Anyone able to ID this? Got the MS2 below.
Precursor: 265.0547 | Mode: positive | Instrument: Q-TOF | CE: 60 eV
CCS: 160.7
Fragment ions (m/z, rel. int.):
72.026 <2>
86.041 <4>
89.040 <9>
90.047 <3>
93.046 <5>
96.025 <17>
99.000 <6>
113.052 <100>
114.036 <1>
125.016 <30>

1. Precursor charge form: [M+H]+
2. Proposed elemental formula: C13H10ClFN2O
3. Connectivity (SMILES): c1(CC(=O)Nc2ccncc2F)ccc(Cl)cc1
4. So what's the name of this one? 2-(4-chlorophenyl)-N-(3-fluoropyridin-4-yl)acetamide
